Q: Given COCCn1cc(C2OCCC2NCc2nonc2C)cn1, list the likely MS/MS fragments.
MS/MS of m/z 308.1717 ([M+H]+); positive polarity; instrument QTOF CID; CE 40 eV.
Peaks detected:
strong (>30%): 224.1403 [C11H18N3O2+] 194.1293 [C10H16N3O+] 139.0872 [C7H11N2O+]
medium (5-30%): 206.1289 [C11H16N3O+] 180.1127 [C9H14N3O+] 153.0549 127.0868 [C6H11N2O+] 107.0605 [C6H7N2+] 98.0599 [C5H8NO+] 97.0395 [C4H5N2O+] 95.0608 [C5H7N2+] 85.0524
Ion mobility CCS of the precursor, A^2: 166.7
